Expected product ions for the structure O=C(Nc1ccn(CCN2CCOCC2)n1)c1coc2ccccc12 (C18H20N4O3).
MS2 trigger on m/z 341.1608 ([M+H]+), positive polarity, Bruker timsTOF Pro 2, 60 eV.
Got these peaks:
145.029	4	C9H5O2+
114.092	100	C6H12NO+
86.098	4	C5H12N+
84.082	16	C5H10N+
70.066	8	C4H8N+
